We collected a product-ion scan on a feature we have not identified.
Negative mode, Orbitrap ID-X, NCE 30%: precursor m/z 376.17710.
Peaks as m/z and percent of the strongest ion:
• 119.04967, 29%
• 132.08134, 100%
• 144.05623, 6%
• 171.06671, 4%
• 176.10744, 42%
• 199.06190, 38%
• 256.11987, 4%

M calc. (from [M-H]-): 376.17710 + 1.0073 = 377.1844 Da
32 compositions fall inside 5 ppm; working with C21H23N5O2 (-2.1 ppm; RDBE 13).
Here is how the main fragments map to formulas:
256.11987 C13H14N5O-, loss of C8H8O
199.06190 C10H7N4O-, loss of C11H15NO
176.10744 C11H14NO-, loss of C10H8N4O
171.06671 C9H7N4-, loss of C12H15NO2
144.05623 C8H6N3-, loss of C13H16N2O2
132.08134 C9H10N-, loss of C12H12N4O2
119.04967 C8H7O-, loss of C13H15N5O
Likely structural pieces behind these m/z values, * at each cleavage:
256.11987 *C(C)CN(*)C(=O)NCc1ccc(-n2ccnc2)nc1
199.06190 *C(=O)NCc1ccc(-n2ccnc2)nc1
176.10744 *N1CC(C)OC(c2ccccc2)C1
171.06671 *NCc1ccc(-n2ccnc2)nc1
The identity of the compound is CC1CN(C(=O)NCc2ccc(-n3ccnc3)nc2)CC(c2ccccc2)O1, formula C21H23N5O2.
